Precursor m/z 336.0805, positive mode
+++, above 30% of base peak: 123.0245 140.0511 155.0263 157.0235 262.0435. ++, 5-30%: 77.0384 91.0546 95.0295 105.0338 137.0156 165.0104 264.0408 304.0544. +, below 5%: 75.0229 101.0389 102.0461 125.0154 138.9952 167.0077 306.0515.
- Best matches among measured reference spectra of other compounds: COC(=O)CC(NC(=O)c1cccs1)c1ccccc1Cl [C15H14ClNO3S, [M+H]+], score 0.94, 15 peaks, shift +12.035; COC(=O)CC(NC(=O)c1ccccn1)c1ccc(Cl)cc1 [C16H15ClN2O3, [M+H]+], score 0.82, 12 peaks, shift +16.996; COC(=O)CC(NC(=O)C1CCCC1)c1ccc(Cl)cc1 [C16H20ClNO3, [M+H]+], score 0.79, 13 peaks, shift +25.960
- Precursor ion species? [M+H]+
- Formula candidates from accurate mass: C10H15ClFN7OS (+0.3 ppm), C17H15ClFNO3 (+2.3 ppm), C13H14ClN7S (+3.7 ppm), C23H10FNO (-4.2 ppm), C8H19Cl2N5O5 (-9.3 ppm); 89 CHNOPSFCl formulas within 10 ppm
- Identify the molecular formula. C17H15ClFNO3
- Seeing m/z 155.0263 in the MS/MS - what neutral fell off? C9H8FNO2
- In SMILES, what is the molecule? C(C(=O)OC)C(NC(=O)c1ccccc1F)c1ccccc1Cl
- Which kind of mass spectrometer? Bruker timsTOF Pro 2
- Energy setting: stepped 20/40/60 eV
- CCS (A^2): 170.9
